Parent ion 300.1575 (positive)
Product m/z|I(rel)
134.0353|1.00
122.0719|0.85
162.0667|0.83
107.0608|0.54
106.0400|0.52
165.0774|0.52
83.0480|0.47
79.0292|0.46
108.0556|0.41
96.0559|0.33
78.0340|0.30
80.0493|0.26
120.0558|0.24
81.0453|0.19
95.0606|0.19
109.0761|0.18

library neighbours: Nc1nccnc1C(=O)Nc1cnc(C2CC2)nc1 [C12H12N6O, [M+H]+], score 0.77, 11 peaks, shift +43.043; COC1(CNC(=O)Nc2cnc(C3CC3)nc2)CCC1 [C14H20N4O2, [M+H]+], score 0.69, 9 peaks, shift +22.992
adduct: [M+H]+
neutral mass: 299.1495
formula: C14H17N7O
fragments: 162.0667 C8H8N3O+; 134.0353 C6H4N3O+; 122.0719 C6H8N3+
smiles: O=C(Nc1cnc(C2CC2)nc1)NC1CCc2ncnn2C1
name: 1-(2-cyclopropylpyrimidin-5-yl)-3-{5H,6H,7H,8H-[1,2,4]triazolo[1,5-a]pyridin-6-yl}urea
instrument: Bruker timsTOF Pro 2
collision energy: 60 eV
ccs: 178.9
